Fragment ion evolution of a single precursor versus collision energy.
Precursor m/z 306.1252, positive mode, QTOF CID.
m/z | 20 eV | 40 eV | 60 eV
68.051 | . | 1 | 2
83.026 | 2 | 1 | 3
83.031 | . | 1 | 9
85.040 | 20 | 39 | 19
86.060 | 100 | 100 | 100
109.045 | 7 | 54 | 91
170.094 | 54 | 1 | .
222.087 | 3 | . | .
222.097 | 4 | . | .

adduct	[M+H]+
fragments	109.045 C7H6F+, 86.060 C4H8NO+, 85.040 C3H5N2O+
formula	C15H16FN3O3
smiles	Cc1nnc(C2COCCN2C(=O)Cc2ccc(F)cc2)o1
